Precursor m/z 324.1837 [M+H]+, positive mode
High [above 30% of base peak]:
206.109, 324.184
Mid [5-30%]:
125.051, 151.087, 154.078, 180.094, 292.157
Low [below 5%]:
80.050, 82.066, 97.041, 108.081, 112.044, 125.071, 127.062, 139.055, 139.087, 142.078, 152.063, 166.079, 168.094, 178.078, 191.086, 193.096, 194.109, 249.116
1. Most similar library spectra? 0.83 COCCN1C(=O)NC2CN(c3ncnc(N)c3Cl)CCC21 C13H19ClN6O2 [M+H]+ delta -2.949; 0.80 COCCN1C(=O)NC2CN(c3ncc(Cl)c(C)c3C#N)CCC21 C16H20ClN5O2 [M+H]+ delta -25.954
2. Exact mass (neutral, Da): 323.1758
3. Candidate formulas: C17H26ClN3O (-0.1 ppm), C14H29NO5S (-0.7 ppm), C15H22FN5O2 (+2.1 ppm), C14H27ClFN3O2 (-3.6 ppm), C10H22F5N5O (+6.1 ppm); 23 CHNOPSFCl formulas within 10 ppm
4. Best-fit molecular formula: C15H22FN5O2
5. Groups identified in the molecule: methoxy, urea, piperidine, pyrimidine, aryl fluoride
6. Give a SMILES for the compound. CCc1ncnc(N2CCC3C(C2)NC(=O)N3CCOC)c1F
7. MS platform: Bruker timsTOF Pro 2
8. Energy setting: 20/40/60 eV combined
9. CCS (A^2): 169.1
